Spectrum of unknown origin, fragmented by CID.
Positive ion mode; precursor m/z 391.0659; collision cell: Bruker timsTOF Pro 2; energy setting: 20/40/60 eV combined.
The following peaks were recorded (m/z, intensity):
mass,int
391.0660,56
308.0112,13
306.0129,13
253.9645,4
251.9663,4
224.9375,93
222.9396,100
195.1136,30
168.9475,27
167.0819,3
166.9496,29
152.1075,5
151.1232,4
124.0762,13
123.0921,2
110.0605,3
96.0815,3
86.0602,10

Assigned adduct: [M+H]+. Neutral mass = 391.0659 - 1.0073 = 390.0586 Da.
Allowing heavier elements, C18H19BrN2O3 fits at +1.8 ppm (RDBE 10).
Identify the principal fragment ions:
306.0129 C14H13BrNO2+, loss of C4H7NO
251.9663 C10H7BrNO2+, loss of C8H13NO
222.9396 C9H4BrO2+, loss of C9H16N2O
195.1136 C10H15N2O2+, loss of C8H5BrO
166.9496 C7H4Br+, loss of C11H16N2O3
152.1075 C9H14NO+, loss of C9H6BrNO2
151.1232 C9H15N2+, loss of C9H5BrO3
124.0762 C7H10NO+, loss of C11H10BrNO2
86.0602 C4H8NO+, loss of C14H12BrNO2
Portions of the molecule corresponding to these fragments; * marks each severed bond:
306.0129 *C1CCN(C(=O)c2cc3cc(Br)ccc3o2)CC1
222.9396 *C(=O)c1cc2cc(Br)ccc2o1
195.1136 *C(=O)N1CCC(N2CCCC2=O)CC1
152.1075 *CCC(CC*)N1CCCC1=O
Compound: O=C(c1cc2cc(Br)ccc2o1)N1CCC(N2CCCC2=O)CC1; Formula: C18H19BrN2O3
